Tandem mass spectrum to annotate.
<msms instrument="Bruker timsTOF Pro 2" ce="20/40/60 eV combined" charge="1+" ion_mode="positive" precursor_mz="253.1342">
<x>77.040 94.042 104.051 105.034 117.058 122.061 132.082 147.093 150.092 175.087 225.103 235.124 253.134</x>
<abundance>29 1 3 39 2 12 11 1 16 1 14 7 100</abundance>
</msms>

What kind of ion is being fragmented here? [M+H]+. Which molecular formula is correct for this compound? C16H16N2O. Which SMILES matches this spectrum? O=C(Nc1ccc2c(c1)NCCC2)c1ccccc1.
